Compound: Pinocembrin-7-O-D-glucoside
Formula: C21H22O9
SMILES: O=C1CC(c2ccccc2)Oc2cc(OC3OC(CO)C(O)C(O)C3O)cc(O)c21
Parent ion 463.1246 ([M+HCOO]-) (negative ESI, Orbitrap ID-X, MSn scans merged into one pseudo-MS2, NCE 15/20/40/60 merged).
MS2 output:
# +++, > 30 %
255.066
# ++, 5–30 %
41.003 / 63.024 / 65.003 / 83.014 / 107.014 / 145.066 / 151.004 / 171.045 / 213.055 / 279.066 / 417.119
# +, ≤ 5 %
169.066 / 187.076 / 211.076 / 297.076
